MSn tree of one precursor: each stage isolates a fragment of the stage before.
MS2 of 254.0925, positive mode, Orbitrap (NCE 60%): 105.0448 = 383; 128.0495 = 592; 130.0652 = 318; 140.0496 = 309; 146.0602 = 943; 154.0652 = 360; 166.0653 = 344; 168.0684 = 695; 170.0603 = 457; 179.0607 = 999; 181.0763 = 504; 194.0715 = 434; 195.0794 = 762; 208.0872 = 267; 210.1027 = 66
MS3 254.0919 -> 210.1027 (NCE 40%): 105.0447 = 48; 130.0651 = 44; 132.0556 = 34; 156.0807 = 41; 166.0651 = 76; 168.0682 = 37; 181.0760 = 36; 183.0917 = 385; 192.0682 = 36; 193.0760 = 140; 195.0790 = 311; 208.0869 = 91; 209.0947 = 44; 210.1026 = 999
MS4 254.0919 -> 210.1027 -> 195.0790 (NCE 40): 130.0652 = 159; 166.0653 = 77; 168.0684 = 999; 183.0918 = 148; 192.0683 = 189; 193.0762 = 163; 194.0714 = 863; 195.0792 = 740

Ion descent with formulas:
C14H12N3O2+ -(CO2)-> C13H12N3+ -(CH3)-> C12H9N3+
Ion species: [M+H]+. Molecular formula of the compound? C14H11N3O2. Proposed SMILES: c1cccc(-c2ccnc3c2c(C(=O)O)nn3C)c1. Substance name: 1-methyl-4-phenyl-1H-pyrazolo[3,4-b]pyridine-3-carboxylic acid.
